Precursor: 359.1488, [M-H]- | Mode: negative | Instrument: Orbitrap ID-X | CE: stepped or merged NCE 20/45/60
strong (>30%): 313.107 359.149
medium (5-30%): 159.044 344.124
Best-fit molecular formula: C20H24O6. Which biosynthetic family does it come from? Shikimates and Phenylpropanoids / Lignans / Arylnaphthalene and aryltetralin lignans. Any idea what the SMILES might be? COc1cc(C2c3cc(O)c(OC)cc3CC(CO)C2CO)ccc1O. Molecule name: Isolariciresinol. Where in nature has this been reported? Rubia yunnanensis, Taxus cuspidata, Taxus baccata and others.
